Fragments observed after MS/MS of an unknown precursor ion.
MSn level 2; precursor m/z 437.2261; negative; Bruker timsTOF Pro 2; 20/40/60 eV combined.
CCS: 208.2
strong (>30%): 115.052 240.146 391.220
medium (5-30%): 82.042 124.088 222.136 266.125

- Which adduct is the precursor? [M+HCOO]-
- Which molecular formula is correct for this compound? C17H28N8O3
- Report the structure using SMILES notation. CC(C)n1nccc1NC(=O)NCC(O)CNC(=O)Nc1ccnn1C(C)C
